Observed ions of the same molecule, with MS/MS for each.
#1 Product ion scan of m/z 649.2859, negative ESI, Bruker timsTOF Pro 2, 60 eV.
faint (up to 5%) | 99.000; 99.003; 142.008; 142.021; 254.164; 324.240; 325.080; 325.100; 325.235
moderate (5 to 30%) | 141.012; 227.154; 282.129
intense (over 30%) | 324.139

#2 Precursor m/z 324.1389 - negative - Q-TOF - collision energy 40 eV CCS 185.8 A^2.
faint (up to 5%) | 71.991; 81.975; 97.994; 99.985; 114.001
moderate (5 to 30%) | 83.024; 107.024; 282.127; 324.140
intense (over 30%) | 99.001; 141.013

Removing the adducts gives 325.1466 from 649.2859 as [2M-H]-, 325.1462 from 324.1389 as [M-H]-.
{"formula": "C15H23N3O3S", "fragments": "from the [M-H]- precursor, 282.127 C13H20N3O2S-, 141.013 C5H5N2OS-, 99.001 C3H3N2S-", "name": "N-(1-cyclohexyl-3-hydroxypropyl)-2-acetamido-1,3-thiazole-4-carboxamide", "smiles": "CC(=O)Nc1nc(C(=O)NC(CCO)C2CCCCC2)cs1"}
